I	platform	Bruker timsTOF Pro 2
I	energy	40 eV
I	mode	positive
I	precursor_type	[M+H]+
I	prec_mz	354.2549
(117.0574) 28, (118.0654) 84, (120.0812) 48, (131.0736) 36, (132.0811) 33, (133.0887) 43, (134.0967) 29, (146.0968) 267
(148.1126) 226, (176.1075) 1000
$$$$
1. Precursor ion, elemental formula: C22H32N3O+
2. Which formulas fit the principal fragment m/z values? 176.1075 C11H14NO+, 148.1126 C10H14N+, 146.0968 C10H12N+
3. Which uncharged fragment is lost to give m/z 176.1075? C11H18N2
4. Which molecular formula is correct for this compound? C22H31N3O
5. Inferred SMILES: CC(C)C(CNCc1ccccc1N1CCOCC1)Nc1ccccc1
